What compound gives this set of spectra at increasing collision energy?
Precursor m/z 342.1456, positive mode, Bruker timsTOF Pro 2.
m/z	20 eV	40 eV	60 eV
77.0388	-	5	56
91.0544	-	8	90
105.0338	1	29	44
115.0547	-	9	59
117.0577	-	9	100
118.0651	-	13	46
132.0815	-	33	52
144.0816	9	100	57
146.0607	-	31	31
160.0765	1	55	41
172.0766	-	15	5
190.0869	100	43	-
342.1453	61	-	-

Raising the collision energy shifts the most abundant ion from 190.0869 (C11H12NO2+) to 117.0577 (C8H7N+).
{"adduct": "[M+H]+", "fragments": "190.0869 C11H12NO2+, 172.0766 C11H10NO+, 160.0765 C10H10NO+, 146.0607 C9H8NO+, 144.0816 C10H10N+, 132.0815 C9H10N+, 118.0651 C8H8N+, 117.0577 C8H7N+", "formula": "C18H19N3O4", "smiles": "O=C(NCc1ccccc1[N+](=O)[O-])c1ccccc1N1CCOCC1"}
